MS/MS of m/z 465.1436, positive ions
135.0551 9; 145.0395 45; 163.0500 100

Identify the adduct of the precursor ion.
[M+H]+
Candidate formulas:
C23H21ClN6O3 (-0.1 ppm), C15H23Cl2FN10O2 (-0.7 ppm), C12H27F2N8O3PS2 (+2.2 ppm), C15H28O16 (-3.0 ppm), C16H23F2N6O6P (-4.6 ppm); 165 CHNOPSFCl formulas within 5 ppm
Which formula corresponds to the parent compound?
C23H21ClN6O3
Peak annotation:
163.0500 C8H7N2O2+; 145.0395 C8H5N2O+; 135.0551 C7H7N2O+
SMILES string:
N1(C(=O)c2ncn3ccccc23)CCc2nc(-c3ccc(Cl)nc3)nc(OCCOC)c2C1
Exam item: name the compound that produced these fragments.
THPP-1
Instrument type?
Orbitrap ID-X
Energy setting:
NCE 60
